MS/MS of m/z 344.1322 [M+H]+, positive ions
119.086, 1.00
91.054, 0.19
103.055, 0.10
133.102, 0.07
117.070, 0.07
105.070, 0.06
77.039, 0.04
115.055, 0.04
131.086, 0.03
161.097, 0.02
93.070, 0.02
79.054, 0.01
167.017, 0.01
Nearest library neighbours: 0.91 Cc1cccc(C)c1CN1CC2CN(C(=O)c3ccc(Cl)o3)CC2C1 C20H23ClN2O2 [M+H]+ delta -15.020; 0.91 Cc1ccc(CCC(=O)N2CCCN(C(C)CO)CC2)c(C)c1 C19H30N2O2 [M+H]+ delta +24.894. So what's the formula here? C19H21NO3S. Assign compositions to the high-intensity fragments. 133.102 C10H13+, 119.086 C9H11+, 117.070 C9H9+, 115.055 C9H7+, 105.070 C8H9+, 103.055 C8H7+, 91.054 C7H7+, 77.039 C6H5+. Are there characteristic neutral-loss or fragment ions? 91.054 = benzyl/tropylium, 77.039 = phenyl. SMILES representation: Cc1ccc(CCC(=O)NC2CS(=O)(=O)c3ccccc32)c(C)c1. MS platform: Bruker timsTOF Pro 2. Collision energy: 60 eV. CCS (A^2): 180.9.
